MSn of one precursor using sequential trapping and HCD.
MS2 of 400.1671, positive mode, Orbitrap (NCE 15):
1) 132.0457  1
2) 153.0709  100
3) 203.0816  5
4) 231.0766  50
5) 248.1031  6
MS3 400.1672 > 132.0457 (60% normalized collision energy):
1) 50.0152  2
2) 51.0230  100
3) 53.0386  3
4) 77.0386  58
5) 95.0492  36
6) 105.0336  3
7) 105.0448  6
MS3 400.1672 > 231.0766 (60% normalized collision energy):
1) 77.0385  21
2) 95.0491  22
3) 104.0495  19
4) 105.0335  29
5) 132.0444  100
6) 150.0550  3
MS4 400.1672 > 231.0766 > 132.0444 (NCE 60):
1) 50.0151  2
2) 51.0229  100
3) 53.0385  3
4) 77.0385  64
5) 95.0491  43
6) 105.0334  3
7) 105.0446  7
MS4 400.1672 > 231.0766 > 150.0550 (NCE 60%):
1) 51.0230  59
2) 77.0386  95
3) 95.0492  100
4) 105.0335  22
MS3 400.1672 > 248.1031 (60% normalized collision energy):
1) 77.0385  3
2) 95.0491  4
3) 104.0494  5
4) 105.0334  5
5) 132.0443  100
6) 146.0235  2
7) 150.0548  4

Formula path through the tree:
C21H23FN3O4+ -(C9H12FNO)-> C12H11N2O3+ -(C4H5NO2)-> C8H6NO+
C21H23FN3O4+ -(C9H9FO)-> C12H14N3O3+
{"adduct": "[M+H]+", "formula": "C21H22FN3O4", "smiles": "CCn1c(=O)c2ccccc2n(CC(=O)NC(C)c2cc(F)ccc2OC)c1=O"}
